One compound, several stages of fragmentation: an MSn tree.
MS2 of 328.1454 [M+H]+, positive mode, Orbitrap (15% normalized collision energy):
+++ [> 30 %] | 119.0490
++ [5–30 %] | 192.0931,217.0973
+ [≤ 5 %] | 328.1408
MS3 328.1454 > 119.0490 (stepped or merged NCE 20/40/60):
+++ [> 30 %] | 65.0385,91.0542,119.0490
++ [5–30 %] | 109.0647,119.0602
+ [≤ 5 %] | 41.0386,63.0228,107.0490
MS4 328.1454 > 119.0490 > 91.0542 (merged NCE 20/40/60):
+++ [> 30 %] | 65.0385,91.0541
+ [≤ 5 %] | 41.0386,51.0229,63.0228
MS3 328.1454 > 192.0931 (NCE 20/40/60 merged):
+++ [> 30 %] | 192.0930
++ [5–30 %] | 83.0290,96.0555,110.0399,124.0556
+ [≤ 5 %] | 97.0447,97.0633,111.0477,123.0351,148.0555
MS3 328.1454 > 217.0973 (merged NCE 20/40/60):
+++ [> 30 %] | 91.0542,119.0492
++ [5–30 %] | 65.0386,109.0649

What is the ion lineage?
C18H19FN3O2+ -(C10H12FN3O)-> C8H7O+ -(CO)-> C7H7+
C18H19FN3O2+ -(C8H8O2)-> C10H11FN3+
C18H19FN3O2+ -(C6H6FN)-> C12H13N2O2+
formula: C18H18FN3O2
smiles: c1(NC(=O)CC(C)=NNC(=O)c2ccccc2C)ccc(F)cc1
name: N-(4-fluorophenyl)-3-[(2-methylbenzoyl)hydrazono]butanamide
